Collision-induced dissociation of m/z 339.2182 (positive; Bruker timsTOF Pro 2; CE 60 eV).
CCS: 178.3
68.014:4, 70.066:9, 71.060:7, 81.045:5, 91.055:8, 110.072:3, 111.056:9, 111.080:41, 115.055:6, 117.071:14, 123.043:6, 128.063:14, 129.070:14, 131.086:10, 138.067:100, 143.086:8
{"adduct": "[M+H]+", "formula": "C20H26N4O", "smiles": "Cc1nn(C)c(N)c1C(=O)N1CCCC1C1CCCc2ccccc21", "name": "1,3-dimethyl-4-[2-(1,2,3,4-tetrahydronaphthalen-1-yl)pyrrolidine-1-carbonyl]-1H-pyrazol-5-amine"}
